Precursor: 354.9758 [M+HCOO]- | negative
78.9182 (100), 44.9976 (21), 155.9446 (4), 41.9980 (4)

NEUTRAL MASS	309.9775
FORMULA	C12H11BrN2OS
SMILES	O=C(NCCc1cccs1)c1cncc(Br)c1
INSTRUMENT	Orbitrap ID-X
COLLISION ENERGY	NCE 60
